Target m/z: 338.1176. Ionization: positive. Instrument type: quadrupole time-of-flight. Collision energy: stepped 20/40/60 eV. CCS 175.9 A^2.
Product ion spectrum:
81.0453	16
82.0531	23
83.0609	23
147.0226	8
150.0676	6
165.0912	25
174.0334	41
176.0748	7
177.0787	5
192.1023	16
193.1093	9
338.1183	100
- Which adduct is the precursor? [M+H]+
- Formula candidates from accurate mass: C15H19N3O4S (+2.1 ppm), C10H19F4N3O3S (+5.9 ppm), C12H23N3O4S2 (-7.9 ppm), C15H16FN3O5 (+8.7 ppm); 68 CHNOPSFCl formulas within 10 ppm
- Composition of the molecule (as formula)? C15H19N3O4S
- Give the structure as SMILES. C1Cc2cc(OC)c(OC)cc2CN1S(=O)(=O)c1ccnn1C
